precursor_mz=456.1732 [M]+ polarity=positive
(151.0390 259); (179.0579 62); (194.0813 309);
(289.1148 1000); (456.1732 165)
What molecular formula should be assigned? C28H27NO3P+
Top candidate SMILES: COc1cc(C(=O)NCC[P+](c2ccccc2)(c2ccccc2)c2ccccc2)ccc1O
Instrument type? Orbitrap ID-X
Energy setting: merged NCE 20/45/60
